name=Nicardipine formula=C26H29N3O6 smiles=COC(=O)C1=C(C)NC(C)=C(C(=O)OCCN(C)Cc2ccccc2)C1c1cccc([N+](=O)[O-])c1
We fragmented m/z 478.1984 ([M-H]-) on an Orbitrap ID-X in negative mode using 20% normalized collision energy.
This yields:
{45.9931, 31} <NO2->; {61.9879, 51}; {92.0263, 29}; {122.0243, 87} <C6H4NO2->; {268.0604, 14} <C15H10NO4->; {313.0817, 38} <C16H13N2O5->; {355.1650, 50} <C20H23N2O4->; {478.1968, 100} <C26H28N3O6->
